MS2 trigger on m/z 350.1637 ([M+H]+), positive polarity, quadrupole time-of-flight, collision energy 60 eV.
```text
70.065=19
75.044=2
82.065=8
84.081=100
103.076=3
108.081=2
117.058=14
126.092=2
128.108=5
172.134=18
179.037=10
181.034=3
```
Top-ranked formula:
C18H24ClN3O2
Can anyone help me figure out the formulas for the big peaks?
172.134 C9H18NO2+; 84.081 C5H10N+; 70.065 C4H8N+
Is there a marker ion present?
70.065 = pyrrolinium (proline/pyrrolidine immonium)
What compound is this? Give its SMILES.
c1cc(-c2c[nH]c(C3CCCN3CC(O)COCC)n2)ccc1Cl
